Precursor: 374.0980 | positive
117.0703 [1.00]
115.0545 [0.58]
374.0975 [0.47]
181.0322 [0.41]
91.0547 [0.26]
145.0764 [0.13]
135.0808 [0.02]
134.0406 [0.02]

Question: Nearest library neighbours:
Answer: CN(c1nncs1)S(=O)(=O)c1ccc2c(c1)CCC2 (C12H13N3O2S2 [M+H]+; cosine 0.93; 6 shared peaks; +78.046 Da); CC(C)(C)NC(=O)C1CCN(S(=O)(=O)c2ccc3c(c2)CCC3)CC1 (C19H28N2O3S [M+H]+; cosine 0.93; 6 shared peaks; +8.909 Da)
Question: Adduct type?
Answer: [M+H]+
Question: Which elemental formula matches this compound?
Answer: C18H16FN3O3S
Question: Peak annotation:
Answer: 181.0322 C9H9O2S+, 117.0703 C9H9+, 115.0545 C9H7+
Question: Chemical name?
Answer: N-[5-(5-fluoro-2-methylphenyl)-1,3,4-oxadiazol-2-yl]-2,3-dihydro-1H-indene-5-sulfonamide
Question: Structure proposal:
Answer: Cc1ccc(F)cc1-c1nnc(NS(=O)(=O)c2ccc3c(c2)CCC3)o1
Question: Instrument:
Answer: Bruker timsTOF Pro 2
Question: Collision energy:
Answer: stepped 20/40/60 eV
Question: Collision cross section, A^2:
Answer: 191.2
